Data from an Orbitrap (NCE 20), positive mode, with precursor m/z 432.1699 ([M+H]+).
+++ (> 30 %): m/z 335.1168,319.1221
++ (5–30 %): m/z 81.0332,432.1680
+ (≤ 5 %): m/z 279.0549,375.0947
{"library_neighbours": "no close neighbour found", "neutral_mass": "431.1627", "candidate_formulas": "C20H25N5O4S (-0.2 ppm), C16H32F2N3O2PS2 (-3.6 ppm), C13H27F5N3O5P (+4.1 ppm); 83 CHNOPSFCl formulas within 5 ppm", "formula": "C20H25N5O4S", "fragments": "335.1168 C15H19N4O3S+; 319.1221 C15H19N4O2S+; 81.0332 C5H5O+", "smiles": "Cn1c(=O)c2c(SCC(=O)NCc3ccco3)nc(CC(C)(C)C)nc2n(C)c1=O"}
